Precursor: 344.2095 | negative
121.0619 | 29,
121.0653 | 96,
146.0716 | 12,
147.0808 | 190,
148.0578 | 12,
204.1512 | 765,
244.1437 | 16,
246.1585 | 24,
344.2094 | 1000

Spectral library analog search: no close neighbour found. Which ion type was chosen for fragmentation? [M-H]-. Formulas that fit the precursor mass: C18H27N5O2 (+0.9 ppm), C13H30F3N5S (-1.8 ppm), C15H31ClF3N3 (+2.7 ppm), C17H31NO6 (+4.7 ppm), C16H26F3N5 (+8.0 ppm); 18 CHNOPSFCl formulas within 10 ppm. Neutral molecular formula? C18H27N5O2. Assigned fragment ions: 204.1512 C12H18N3-. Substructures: amide, lactam, tertiary amine, pyridine, piperidine, piperazine. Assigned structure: Cc1cc(NC(=O)CN2CCNC(=O)C2)cnc1N1CCCCC1C. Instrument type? Bruker timsTOF Pro 2. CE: stepped 20/40/60 eV. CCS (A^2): 196.7.
